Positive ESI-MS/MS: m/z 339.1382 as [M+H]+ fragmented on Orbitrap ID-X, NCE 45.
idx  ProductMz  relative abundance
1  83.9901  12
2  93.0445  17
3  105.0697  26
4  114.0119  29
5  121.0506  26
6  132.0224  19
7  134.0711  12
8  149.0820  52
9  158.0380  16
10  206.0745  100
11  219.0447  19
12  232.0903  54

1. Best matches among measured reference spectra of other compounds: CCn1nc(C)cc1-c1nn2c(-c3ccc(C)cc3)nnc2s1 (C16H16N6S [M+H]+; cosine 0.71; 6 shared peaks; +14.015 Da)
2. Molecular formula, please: C17H18N6S
3. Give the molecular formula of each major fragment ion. 219.0447 C8H7N6S+, 105.0697 C8H9+, 93.0445 C5H5N2+
4. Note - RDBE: 12
5. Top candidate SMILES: CCn1nc(C)cc1-c1nn2c(Cc3ccccc3C)nnc2s1
6. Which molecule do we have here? 6-(1-ethyl-3-methyl-1H-pyrazol-5-yl)-3-(2-methylbenzyl)[1,2,4]triazolo[3,4-b][1,3,4]thiadiazole
